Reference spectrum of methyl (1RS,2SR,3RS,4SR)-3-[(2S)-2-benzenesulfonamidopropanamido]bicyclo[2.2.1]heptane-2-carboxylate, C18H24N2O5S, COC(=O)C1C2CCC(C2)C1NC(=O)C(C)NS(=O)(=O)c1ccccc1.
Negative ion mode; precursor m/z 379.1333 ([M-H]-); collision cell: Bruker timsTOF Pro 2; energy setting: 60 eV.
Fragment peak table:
77.040[7%] C6H5-,
79.982[4%] H2NO2S-,
92.051[47%] C6H6N-,
93.035[6%] C6H5O-,
108.045[2%] C6H6NO-,
136.076[4%] C8H10NO-,
141.002[60%] C6H5O2S-,
156.013[100%] C6H6NO2S-,
163.086[2%] C9H11N2O-,
182.028[9%] C8H8NO2S-,
227.049[6%] C9H11N2O3S-
CCS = 187.5
